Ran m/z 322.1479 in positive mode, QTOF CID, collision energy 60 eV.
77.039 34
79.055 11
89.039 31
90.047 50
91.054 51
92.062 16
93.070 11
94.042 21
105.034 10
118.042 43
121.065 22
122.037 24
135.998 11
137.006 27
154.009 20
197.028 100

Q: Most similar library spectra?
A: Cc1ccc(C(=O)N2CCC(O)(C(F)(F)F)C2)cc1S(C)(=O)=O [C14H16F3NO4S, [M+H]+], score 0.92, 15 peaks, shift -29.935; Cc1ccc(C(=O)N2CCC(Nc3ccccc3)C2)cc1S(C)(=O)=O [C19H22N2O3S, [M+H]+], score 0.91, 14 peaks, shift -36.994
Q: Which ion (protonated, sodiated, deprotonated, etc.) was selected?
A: [M+H]+
Q: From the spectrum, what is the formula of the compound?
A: C17H23NO3S
Q: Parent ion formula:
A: C17H24NO3S+
Q: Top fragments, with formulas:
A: 197.028 C9H9O3S+; 118.042 C8H6O+; 91.054 C7H7+; 90.047 C7H6+; 77.039 C6H5+
Q: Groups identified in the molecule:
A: amide; sulfone; benzene ring
Q: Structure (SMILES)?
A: S(C)(=O)(=O)c1cc(C(=O)N(C2CCC2)C2CCC2)ccc1C
